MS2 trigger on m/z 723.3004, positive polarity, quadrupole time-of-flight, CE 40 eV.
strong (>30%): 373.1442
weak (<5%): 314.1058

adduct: [2M+Na]+
formula: C17H20F2N4O2
